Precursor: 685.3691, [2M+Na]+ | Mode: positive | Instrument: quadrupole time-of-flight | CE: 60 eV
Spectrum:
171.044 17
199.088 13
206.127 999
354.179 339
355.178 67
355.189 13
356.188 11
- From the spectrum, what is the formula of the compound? C18H25N3O3
- Enter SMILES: CCc1ccc(O)c(C(=O)N2CCC(N3CCCNC3=O)CC2)c1
